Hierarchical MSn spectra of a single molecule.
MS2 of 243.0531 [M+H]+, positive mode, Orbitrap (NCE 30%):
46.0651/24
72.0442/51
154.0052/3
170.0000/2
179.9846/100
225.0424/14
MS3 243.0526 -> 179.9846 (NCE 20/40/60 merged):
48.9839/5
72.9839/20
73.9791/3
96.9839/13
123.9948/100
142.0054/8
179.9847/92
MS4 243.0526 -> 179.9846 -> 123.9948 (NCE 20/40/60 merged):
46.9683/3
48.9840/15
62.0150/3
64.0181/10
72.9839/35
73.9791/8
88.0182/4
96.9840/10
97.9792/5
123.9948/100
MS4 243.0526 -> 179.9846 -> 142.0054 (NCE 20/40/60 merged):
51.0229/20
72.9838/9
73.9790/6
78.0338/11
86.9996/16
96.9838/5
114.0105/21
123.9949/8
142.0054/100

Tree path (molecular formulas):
C10H12ClN2O3+ -(C2H9NO)-> C8H3ClNO2+ -(C2O2)-> C6H3ClN+
- What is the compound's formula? C10H11ClN2O3
- Give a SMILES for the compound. CN(C)C(=O)Nc1ccc(Cl)c(C(=O)O)c1
